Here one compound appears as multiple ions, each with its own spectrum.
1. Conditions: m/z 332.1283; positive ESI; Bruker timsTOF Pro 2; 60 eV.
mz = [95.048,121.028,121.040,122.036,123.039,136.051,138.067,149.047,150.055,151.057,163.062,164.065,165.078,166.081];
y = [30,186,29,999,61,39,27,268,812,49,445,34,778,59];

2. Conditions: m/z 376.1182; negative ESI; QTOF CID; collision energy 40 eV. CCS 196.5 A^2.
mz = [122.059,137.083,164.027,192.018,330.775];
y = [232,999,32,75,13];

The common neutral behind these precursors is 331.1210 from 332.1283 as [M+H]+; 331.1200 from 376.1182 as [M+HCOO]-.
{"formula": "C16H18ClN5O", "fragments": "from the [M+HCOO]- precursor, 164.027 C9H7ClN-; 137.083 C6H9N4-", "smiles": "CN(C)c1ncc(NC(=O)N2CCc3cc(Cl)ccc3C2)cn1"}
